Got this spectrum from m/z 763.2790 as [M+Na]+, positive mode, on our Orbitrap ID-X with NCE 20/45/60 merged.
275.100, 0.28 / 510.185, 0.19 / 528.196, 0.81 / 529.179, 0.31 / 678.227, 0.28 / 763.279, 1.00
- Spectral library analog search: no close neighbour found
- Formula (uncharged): C37H48N4O8S2
- Functional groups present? carboxylic acid; amide; phenol; aniline nitrogen; sulfonamide; thioether; benzene ring
- Structure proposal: CCCCC1(CCCC)CN(c2ccccc2)c2cc(SC)c(OCC(=O)NC(C(=O)NC(CC)C(=O)O)c3ccc(O)cc3)cc2S(=O)(=O)N1
- Give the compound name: Odevixibat
